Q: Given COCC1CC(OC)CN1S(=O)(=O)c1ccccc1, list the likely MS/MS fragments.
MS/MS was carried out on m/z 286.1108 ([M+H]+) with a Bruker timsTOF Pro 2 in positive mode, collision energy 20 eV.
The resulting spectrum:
m/z 77.040 | 30 <C6H5+> / 80.050 | 50 <C5H6N+> / 83.074 | 41 <C5H9N+> / 98.061 | 131 <C5H8NO+> / 112.076 | 150 <C6H10NO+> / 113.084 | 999 <C6H11NO+> / 125.006 | 54 <C6H5OS+> / 128.071 | 207 <C6H10NO2+> / 141.001 | 110 <C6H5O2S+> / 222.059 | 313 <C11H12NO2S+> / 254.085 | 455 <C12H16NO3S+> / 286.111 | 29 <C13H20NO4S+>
